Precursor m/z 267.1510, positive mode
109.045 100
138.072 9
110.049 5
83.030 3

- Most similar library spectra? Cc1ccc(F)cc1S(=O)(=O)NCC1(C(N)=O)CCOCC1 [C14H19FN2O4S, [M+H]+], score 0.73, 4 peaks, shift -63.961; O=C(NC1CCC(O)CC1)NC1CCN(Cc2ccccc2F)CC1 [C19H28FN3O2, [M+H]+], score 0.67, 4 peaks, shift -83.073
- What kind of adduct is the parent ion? [M+H]+
- Formula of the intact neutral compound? C14H19FN2O2
- Fragment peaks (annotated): 138.072 C8H9FN+; 109.045 C7H6F+
- Which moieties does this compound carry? amide, secondary amine, benzene ring, aryl fluoride
- SMILES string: NC(=O)C1(CNCc2cccc(F)c2)CCOCC1
- Instrument: Bruker timsTOF Pro 2
- CE: 40 eV
- Collision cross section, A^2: 161.3
